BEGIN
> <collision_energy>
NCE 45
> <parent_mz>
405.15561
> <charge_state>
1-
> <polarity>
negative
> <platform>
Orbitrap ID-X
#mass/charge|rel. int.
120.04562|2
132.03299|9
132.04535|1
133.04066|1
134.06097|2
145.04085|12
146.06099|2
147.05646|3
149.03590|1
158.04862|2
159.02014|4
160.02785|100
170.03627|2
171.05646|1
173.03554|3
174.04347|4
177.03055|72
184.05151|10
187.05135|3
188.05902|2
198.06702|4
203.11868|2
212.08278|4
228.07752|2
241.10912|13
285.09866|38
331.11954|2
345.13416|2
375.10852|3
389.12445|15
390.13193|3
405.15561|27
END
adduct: [M-H]-
neutral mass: 406.1641
formula: C22H22N4O4
fragments: 389.12445 C21H17N4O4-; 285.09866 C14H13N4O3-; 241.10912 C13H13N4O-; 160.02785 C8H4N2O2-; 145.04085 C8H5N2O-
smiles: COc1ccnc2[nH]cc(C(=O)C(=O)N3CCN(C(=O)c4ccccc4)CC3C)c12
